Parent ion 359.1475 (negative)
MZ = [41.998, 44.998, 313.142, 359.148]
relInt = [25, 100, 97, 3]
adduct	[M+HCOO]-
neutral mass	314.1491
formula	C15H18N6O2
fragments	313.142 C15H17N6O2-, 41.998 CNO-
smiles	NC(=O)c1ccc(C(=O)N2CCCC(Cn3ccnn3)C2)nc1
instrument	Orbitrap ID-X
collision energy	NCE 15/20/60 merged
